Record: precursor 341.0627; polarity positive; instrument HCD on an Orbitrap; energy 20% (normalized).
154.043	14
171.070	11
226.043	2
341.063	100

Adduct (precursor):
[M+H]+
Molecular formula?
C14H14ClFN4OS
Candidate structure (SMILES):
n1nc(C)sc1N1CC(NC(=O)Cc2c(F)cccc2Cl)C1
